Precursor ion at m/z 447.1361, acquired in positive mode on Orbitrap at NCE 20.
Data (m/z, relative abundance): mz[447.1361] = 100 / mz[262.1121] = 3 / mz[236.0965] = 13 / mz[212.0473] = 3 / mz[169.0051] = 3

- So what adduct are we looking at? [M+H]+
- So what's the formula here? C20H23ClN6O2S
- Structure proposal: COc1ccc(Cl)cc1C(=O)NCCn1ncc2c(N3CCCC3)nc(SC)nc21
